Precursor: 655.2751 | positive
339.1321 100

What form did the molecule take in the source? [2M+Na]+. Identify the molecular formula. C17H20N2O4. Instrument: Bruker timsTOF Pro 2. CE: 60 eV. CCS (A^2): 246.2.
